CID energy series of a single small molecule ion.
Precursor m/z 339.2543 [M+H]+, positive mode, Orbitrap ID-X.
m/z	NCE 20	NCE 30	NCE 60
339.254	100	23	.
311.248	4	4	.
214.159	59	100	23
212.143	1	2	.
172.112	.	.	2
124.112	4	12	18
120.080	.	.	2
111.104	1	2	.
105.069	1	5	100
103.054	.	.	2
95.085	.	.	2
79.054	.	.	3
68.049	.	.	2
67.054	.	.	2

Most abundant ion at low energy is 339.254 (C21H31N4+); at high energy it is 105.069 (C8H9+).
1. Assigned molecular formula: C21H30N4
2. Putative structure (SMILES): CC(C)(C)c1cn(C2CC3CCC(C2)N3CCc2ccccc2)nn1
